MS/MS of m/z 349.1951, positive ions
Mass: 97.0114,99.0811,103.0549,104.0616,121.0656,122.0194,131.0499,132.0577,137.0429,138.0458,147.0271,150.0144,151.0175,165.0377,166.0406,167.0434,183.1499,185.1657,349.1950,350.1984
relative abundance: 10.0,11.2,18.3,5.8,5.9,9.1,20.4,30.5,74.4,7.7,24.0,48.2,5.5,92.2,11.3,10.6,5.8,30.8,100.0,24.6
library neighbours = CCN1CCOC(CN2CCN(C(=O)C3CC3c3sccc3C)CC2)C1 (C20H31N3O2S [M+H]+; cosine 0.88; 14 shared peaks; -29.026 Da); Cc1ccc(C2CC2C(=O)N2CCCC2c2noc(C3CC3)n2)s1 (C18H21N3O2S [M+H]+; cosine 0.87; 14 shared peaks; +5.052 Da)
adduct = [M+H]+
candidate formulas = C19H28N2O2S (+1.9 ppm), C14H29ClN6S (+4.4 ppm), C15H28N2O7 (-5.2 ppm), C21H26F2O2 (-6.5 ppm); 43 CHNOPSFCl formulas within 10 ppm
formula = C19H28N2O2S
fragments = 165.0377 C9H9OS+, 150.0144 C8H6OS+, 137.0429 C8H9S+
rdbe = 7
groups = amide, tertiary amine, piperazine, thiophene
name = 1-[2-(5-methylthiophen-2-yl)cyclopropanecarbonyl]-4-[(oxan-4-yl)methyl]piperazine
smiles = Cc1ccc(C2CC2C(=O)N2CCN(CC3CCOCC3)CC2)s1
instrument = Bruker timsTOF Pro 2
collision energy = stepped 20/40/60 eV
ccs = 191.1
